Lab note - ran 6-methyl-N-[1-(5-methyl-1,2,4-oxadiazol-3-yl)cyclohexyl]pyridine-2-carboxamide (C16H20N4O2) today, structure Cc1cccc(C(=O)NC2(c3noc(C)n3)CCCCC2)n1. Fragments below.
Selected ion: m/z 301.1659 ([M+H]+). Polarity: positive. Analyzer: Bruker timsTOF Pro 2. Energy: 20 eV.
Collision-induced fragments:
strong (>30%): 137.0715 217.1347
medium (5-30%): 92.0502 120.0455 123.0923 165.1033 301.1674
weak (<5%): 81.0707 199.1235 259.1564
